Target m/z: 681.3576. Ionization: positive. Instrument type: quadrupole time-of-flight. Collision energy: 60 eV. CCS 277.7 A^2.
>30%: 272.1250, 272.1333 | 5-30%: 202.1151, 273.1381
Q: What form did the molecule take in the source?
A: [2M+H]+
Q: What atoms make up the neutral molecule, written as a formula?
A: C16H20N8O
Q: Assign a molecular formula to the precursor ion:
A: C32H41N16O2+
Q: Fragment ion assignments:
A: 272.1250 C12H14N7O+
Q: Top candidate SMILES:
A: NC1(c2noc(C3CCN(c4ccc5nncn5n4)CC3)n2)CCC1
Q: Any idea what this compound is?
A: 1-[5-(1-{[1,2,4]triazolo[4,3-b]pyridazin-6-yl}piperidin-4-yl)-1,2,4-oxadiazol-3-yl]cyclobutan-1-amine
